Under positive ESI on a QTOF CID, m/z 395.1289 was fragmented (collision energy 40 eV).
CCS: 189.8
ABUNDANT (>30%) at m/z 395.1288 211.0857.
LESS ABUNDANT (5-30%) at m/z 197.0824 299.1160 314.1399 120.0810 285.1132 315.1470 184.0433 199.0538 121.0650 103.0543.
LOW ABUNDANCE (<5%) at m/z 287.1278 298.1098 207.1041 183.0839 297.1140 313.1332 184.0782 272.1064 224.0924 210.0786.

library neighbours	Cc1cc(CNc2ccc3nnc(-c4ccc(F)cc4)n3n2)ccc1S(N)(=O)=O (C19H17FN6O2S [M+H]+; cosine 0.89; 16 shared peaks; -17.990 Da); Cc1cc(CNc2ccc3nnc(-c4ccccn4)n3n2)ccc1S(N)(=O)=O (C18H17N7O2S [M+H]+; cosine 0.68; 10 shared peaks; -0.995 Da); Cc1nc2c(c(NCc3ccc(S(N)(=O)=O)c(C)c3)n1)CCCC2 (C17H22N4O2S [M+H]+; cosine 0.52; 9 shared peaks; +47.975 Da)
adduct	[M+H]+
neutral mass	394.1212
candidate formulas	C19H18N6O2S (+1.1 ppm), C16H24F2N2O3S2 (+5.0 ppm), C16H22N6O2S2 (-7.5 ppm), C10H21F3N6O5S (-7.6 ppm), C19H23FN2O2S2 (+7.9 ppm); 175 CHNOPSFCl formulas within 10 ppm
formula	C19H18N6O2S
fragments	314.1399 C19H16N5+; 299.1160 C18H13N5+; 197.0824 C11H9N4+
rdbe	14
groups	sulfonamide, benzene ring
smiles	Cc1cc(S(N)(=O)=O)ccc1CNc1ccc2nnc(-c3ccccc3)n2n1
